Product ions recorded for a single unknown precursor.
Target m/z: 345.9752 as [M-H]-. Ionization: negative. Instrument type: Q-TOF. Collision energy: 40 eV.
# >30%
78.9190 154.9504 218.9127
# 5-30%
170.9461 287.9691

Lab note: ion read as [M-H]-, so M = 345.9752 + 1.0073 = 346.9825 Da.
The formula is C12H14BrNO4S (-0.6 ppm, RDBE 6).
Taking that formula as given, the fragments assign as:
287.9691 C10H11BrNO2S-, loss of C2H2O2
218.9127 C6H4BrO2S-, loss of C6H9NO2
154.9504 C6H4Br-, loss of C6H9NO4S
78.9190 Br-, loss of C12H13NO4S; bromide
Fragment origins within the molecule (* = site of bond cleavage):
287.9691 *N(CC1CC1)S(=O)(=O)c1ccc(Br)cc1
218.9127 *S(=O)(=O)c1ccc(Br)cc1
154.9504 *c1ccc(Br)cc1
We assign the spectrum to 2-[N-(cyclopropylmethyl)-4-bromobenzenesulfonamido]acetic acid, formula C12H14BrNO4S, SMILES O=S(=O)(c1ccc(Br)cc1)N(CC(=O)O)CC1CC1.
